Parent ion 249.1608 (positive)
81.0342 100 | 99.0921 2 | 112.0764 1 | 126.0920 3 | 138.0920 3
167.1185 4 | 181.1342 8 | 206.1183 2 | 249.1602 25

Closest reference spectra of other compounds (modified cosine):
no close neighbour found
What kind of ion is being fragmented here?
[M+H]+
Possible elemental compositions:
C7H20N8S (+1.5 ppm), C12H25O3P (-2.4 ppm), C14H20N2O2 (+4.2 ppm); 7 CHNOPSFCl formulas within 10 ppm
Identify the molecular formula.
C14H20N2O2
Which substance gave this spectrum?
1-cyclopropanecarbonyl-4-[(furan-2-yl)methyl]-1,4-diazepane
Structure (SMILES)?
O=C(C1CC1)N1CCCN(Cc2ccco2)CC1
Instrument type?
Bruker timsTOF Pro 2
Which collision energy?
stepped 20/40/60 eV
